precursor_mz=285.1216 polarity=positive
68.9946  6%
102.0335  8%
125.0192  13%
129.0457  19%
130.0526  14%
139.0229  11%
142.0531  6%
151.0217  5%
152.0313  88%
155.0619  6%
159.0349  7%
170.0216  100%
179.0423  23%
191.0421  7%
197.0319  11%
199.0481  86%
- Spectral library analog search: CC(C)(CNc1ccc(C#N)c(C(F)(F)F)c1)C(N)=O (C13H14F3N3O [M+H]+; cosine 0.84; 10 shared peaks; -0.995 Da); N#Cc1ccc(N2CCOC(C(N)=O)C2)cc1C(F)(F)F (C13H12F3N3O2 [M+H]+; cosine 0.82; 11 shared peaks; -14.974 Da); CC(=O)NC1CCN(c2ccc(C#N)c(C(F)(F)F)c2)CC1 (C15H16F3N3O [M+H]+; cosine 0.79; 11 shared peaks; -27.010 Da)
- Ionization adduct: [M+H]+
- What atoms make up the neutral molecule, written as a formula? C14H15F3N2O
- Formula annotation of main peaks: 199.0481 C9H6F3N2+, 170.0216 C8H3F3N+, 130.0526 C8H6N2+
- Any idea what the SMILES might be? COC1CCN(c2ccc(C#N)c(C(F)(F)F)c2)CC1
- What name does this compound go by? 4-(4-methoxypiperidin-1-yl)-2-(trifluoromethyl)benzonitrile
- Instrument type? Bruker timsTOF Pro 2
- Energy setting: 60 eV
- Collision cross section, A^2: 164.2
